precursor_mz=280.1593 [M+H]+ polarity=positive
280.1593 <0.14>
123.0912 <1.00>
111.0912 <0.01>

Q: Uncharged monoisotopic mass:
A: 279.1518
Q: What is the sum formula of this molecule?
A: C13H21N5S
Q: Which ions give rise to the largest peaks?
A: 123.0912 C7H11N2+
Q: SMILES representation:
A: Cc1nn(C)c(C)c1CNc1nc(C(C)(C)C)ns1
Q: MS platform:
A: Orbitrap ID-X
Q: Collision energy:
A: 15% (normalized)
